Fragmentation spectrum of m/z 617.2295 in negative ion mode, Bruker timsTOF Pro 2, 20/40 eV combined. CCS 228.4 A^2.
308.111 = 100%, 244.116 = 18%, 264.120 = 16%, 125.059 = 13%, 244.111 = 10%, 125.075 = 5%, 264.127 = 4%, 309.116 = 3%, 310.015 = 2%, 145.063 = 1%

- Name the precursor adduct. [2M-H]-
- Formula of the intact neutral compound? C13H18F3NO4
- Any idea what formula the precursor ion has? C26H35F6N2O8-
- What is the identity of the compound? 1-[2-(oxan-2-yl)acetyl]-3-(trifluoromethyl)pyrrolidine-3-carboxylic acid
- Which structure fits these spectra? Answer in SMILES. FC(F)(F)C1(C(=O)O)CCN(C(=O)CC2CCCCO2)C1
